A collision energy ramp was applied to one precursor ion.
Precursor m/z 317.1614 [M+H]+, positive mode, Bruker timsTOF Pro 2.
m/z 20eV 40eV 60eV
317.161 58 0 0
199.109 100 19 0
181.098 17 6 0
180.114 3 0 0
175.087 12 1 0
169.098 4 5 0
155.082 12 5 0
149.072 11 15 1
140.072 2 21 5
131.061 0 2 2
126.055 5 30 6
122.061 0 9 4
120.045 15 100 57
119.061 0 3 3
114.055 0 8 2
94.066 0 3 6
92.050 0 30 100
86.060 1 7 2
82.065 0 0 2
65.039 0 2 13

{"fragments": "181.098 C9H13N2O2+, 175.087 C10H11N2O+, 155.082 C7H11N2O2+, 149.072 C8H9N2O+, 140.072 C7H10NO2+, 126.055 C6H8NO2+, 120.045 C7H6NO+, 92.050 C6H6N+", "formula": "C16H20N4O3", "smiles": "CNC(=O)C1CC(=O)N(C2CN(C(=O)c3cnccc3C)C2)C1", "name": "N-methyl-1-[1-(4-methylpyridine-3-carbonyl)azetidin-3-yl]-5-oxopyrrolidine-3-carboxamide"}
